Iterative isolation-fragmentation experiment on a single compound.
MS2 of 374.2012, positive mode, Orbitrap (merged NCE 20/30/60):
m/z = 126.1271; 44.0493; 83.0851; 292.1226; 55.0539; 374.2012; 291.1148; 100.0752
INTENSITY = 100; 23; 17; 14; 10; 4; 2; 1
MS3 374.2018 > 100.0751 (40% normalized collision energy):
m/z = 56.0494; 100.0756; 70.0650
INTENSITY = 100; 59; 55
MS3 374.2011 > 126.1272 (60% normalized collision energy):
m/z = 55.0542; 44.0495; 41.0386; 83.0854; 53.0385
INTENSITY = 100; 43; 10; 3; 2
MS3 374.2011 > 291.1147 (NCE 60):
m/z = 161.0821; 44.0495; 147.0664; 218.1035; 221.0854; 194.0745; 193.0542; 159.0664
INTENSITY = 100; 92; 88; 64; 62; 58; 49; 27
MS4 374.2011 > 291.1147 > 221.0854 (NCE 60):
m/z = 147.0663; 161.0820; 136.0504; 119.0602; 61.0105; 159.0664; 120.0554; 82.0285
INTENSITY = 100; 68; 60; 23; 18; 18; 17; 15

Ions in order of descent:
C19H28N5OS+ -(C11H12N4OS)-> C8H16N+
C19H28N5OS+ -(C6H11)-> C13H17N5OS+ -(C3H4NO)-> C10H13N4S+
Adduct: [M+H]+
Formula: C19H27N5OS
Smiles: C1CCCCC1N(C)Cc1nc(-c2ccc(N3CCSCC3)nc2)no1
